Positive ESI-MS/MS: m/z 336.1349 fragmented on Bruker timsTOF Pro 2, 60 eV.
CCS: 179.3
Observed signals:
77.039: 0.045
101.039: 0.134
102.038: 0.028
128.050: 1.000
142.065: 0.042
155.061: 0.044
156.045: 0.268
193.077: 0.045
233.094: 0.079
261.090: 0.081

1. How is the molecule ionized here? [M+H]+
2. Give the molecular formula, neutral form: C19H17N3O3
3. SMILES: COc1ccc(NC(C)=O)c(NC(=O)c2cccc3cccnc23)c1
